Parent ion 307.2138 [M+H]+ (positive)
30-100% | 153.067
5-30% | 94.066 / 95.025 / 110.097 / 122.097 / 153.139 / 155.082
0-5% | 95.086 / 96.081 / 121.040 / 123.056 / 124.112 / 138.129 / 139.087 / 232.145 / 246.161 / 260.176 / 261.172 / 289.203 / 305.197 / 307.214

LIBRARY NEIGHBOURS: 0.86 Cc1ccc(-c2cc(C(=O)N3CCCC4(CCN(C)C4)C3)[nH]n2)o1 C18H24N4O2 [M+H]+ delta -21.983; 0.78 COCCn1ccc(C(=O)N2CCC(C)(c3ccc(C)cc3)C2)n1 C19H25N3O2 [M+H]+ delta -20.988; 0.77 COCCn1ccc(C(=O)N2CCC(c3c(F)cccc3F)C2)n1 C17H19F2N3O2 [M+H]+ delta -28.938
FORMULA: C16H26N4O2
PRECURSOR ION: C16H27N4O2+
SMILES: COCCn1ccc(C(=O)N2CCCC3(CCN(C)C3)C2)n1
INSTRUMENT: Bruker timsTOF Pro 2
COLLISION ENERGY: 40 eV
CCS: 177.0
